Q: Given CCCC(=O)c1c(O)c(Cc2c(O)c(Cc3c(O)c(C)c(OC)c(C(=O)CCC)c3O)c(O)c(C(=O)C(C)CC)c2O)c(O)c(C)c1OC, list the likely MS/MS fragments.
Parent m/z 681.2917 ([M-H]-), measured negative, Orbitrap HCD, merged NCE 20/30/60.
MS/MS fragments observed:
221.081:100 445.186:82 209.081:45 457.186:39 223.097:35 681.290:32 208.073:27 233.081:23 165.092:19 137.024:18 235.097:12 203.071:7
